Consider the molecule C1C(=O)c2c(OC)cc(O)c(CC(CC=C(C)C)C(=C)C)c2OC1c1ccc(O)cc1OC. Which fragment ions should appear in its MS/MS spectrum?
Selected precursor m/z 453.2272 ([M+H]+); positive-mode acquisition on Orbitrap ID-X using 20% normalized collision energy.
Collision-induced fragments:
m/z;Relative intensity;assignment
179.0342;100;C9H7O4+
329.1025;62;C18H17O6+
453.2279;34;C27H33O6+
177.0550;34;C10H9O3+
303.1599;25;C18H23O4+
197.0446;9;
